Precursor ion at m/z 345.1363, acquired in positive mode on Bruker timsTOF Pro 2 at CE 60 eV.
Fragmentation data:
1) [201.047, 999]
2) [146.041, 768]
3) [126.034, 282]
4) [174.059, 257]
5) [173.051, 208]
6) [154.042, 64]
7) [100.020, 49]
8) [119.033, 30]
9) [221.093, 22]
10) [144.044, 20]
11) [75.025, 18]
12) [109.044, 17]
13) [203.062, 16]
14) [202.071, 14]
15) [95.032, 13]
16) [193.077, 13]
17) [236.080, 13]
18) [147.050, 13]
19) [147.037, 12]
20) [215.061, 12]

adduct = [M+H]+
neutral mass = 344.1285
formula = C17H17FN4O3
smiles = COC1CC(C(N)=O)N(C(=O)c2ccc(-c3cncnc3)cc2F)C1
